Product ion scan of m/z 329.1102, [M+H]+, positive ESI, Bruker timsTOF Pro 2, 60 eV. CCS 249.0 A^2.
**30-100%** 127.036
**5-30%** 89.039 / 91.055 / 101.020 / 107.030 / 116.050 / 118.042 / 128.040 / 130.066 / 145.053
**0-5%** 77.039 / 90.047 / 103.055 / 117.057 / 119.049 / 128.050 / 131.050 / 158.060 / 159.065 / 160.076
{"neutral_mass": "328.1023", "formula": "C18H14F2N2O2", "smiles": "c1cccc2c(=O)n(C)c(C(=O)NCc3ccc(F)c(F)c3)cc12"}
